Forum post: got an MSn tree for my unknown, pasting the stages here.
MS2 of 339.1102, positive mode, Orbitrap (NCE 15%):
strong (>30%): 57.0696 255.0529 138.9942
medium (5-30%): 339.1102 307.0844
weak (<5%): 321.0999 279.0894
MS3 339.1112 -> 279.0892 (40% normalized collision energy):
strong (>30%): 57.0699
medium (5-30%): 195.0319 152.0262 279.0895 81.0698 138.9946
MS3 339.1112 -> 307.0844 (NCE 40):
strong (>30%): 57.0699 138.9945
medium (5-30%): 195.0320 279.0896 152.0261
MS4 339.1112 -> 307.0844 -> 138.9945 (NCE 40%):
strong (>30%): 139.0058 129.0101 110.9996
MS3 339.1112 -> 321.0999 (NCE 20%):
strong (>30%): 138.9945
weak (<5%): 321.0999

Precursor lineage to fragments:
C16H20ClN2O4+ -(C2H4O2)-> C14H16ClN2O2+
C16H20ClN2O4+ -(CH4O)-> C15H16ClN2O3+ -(C8H12N2O2)-> C7H4ClO+
C16H20ClN2O4+ -(H2O)-> C16H18ClN2O3+
- Precursor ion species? [M+H]+
- From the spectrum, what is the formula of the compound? C16H19ClN2O4
- Assigned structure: COC(=O)C1=NN(C(=O)c2cccc(Cl)c2)C(O)(C(C)(C)C)C1
